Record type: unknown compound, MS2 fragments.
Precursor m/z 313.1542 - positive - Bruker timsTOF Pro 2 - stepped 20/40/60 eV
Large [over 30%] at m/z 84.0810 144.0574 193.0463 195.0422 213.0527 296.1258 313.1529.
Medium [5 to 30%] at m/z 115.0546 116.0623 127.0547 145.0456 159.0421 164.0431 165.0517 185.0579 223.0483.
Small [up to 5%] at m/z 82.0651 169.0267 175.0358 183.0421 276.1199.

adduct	[M+H-H2O]+
formula	C18H22N2O4
name	2-({4-[(3-methoxyphenyl)methyl]piperidin-1-yl}methyl)-1,3-oxazole-4-carboxylic acid
smiles	COc1cccc(CC2CCN(Cc3nc(C(=O)O)co3)CC2)c1
